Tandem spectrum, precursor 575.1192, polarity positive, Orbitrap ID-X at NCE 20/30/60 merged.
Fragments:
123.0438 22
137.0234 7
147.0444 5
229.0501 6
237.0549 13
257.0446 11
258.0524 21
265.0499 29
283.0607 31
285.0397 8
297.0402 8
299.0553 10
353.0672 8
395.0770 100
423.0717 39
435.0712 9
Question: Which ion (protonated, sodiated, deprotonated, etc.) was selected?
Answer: [M+H]+
Question: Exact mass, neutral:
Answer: 574.1111
Question: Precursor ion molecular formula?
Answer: C30H23O12+
Question: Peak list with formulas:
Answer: 423.0717 C22H15O9+; 395.0770 C21H15O8+; 283.0607 C16H11O5+
Question: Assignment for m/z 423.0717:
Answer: C22H15O9+
Question: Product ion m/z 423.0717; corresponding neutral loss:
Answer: C8H8O3
Question: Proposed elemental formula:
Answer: C30H22O12
Question: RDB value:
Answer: 20
Question: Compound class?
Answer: Phenylpropanoids and polyketides / 2-arylbenzofuran flavonoids
Question: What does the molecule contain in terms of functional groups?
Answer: lactone, phenol, alcohol, benzene ring
Question: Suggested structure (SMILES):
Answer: O=C1Oc2cc(O)c3c(c2C12c1c(O)cc(O)cc1OC2c1ccc(O)c(O)c1)OC(c1ccc(O)c(O)c1)C(O)C3
Question: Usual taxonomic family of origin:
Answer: Pinaceae
